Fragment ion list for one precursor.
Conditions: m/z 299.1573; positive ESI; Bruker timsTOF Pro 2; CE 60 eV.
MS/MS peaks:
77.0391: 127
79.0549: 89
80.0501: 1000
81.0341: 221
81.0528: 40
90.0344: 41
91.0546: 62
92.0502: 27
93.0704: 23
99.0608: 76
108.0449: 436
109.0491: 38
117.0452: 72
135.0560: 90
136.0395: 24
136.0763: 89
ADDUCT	[M+H]+
NEUTRAL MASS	298.1493
PRECURSOR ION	C15H21F2N2O2+
FRAGMENTS	117.0452 C7H5N2+, 108.0449 C6H6NO+, 99.0608 C6H8F+, 77.0391 C6H5+
FORMULA	C15H20F2N2O2
RDBE	6
GROUPS	amide; pyridine
SMILES	CCOc1cccc(CC(=O)NC2CCCC(F)(F)C2)n1
NAME	N-(3,3-difluorocyclohexyl)-2-(6-ethoxypyridin-2-yl)acetamide
